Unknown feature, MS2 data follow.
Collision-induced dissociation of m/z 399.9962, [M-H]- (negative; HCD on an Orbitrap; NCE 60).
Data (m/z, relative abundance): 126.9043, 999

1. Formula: C14H13FIN3O2
2. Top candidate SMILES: CNc1cc(=O)n(C2CC2)c(=O)n1-c1ccc(I)cc1F
3. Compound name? 3-cyclopropyl-1-(2-fluoro-4-iodophenyl)-6-(methylamino)pyrimidine-2,4(1H,3H)-dione
